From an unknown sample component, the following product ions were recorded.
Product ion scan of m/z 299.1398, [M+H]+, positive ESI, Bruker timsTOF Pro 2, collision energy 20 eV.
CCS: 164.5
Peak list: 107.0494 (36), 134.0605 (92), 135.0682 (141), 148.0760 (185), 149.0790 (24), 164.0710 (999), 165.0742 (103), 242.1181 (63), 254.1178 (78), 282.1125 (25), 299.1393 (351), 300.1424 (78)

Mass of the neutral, [M+H]+ basis: 299.1398 - 1.0073 = 298.1325 Da
Q: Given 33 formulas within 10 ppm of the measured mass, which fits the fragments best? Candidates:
C17H18N2O3 +2.6 ppm, 89%
C11H19N6O2P +6.1 ppm, 84%
C10H15FN8O2 +7.8 ppm, 83%
Top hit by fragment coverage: C17H18N2O3 [+2.6 ppm, RDBE 10]
Candidate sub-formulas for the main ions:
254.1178 C16H16NO2+, loss of formamide (or NH3 + CO) (CH3NO)
242.1181 C15H16NO2+, loss of C2H3NO
164.0710 C9H10NO2+, loss of C8H9NO
148.0760 C9H10NO+, loss of C8H9NO2
135.0682 C8H9NO+, loss of C9H10NO2
134.0605 C8H8NO+, loss of C9H11NO2
107.0494 C7H7O+, loss of C10H12N2O2
Parts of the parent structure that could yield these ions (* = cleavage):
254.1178 *COc1cccc(CN2CCOc3ccccc32)c1
242.1181 *Oc1cccc(CN2CCOc3ccccc32)c1
164.0710 *Cc1cccc(OCC(N)=O)c1
148.0760 *CN1CCOc2ccccc21
Identified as NC(=O)COc1cccc(CN2CCOc3ccccc32)c1 (molecular formula C17H18N2O3).
